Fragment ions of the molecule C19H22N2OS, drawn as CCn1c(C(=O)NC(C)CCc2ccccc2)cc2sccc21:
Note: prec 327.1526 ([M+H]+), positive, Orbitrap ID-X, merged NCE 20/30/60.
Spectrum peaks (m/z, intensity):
**tall (> 30 %)** 152.0525 [C8H10NS+] 91.0540 [C7H7+]
**medium (5–30 %)** 178.0319 [C9H8NOS+] 327.1513 [C19H23N2OS+] 124.0214 [C6H6NS+] 97.0106 123.0136 [C6H5NS+]
**short (≤ 5 %)** 150.0371 [C8H8NS+]
